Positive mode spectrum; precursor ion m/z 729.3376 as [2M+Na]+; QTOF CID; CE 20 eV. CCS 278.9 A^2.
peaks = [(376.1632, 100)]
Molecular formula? C20H23N3O3.
